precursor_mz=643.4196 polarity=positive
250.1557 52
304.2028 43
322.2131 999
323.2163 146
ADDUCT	[2M+H]+
FORMULA	C17H27N3O3
FRAGMENTS	322.2131 C17H28N3O3+; 304.2028 C17H26N3O2+; 250.1557 C13H20N3O2+
SMILES	CC1(C)CN(C(=O)c2cc(C(C)(C)C)n[nH]2)CC2(CCOC2)O1
INSTRUMENT	Bruker timsTOF Pro 2
COLLISION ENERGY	40 eV
CCS	265.9
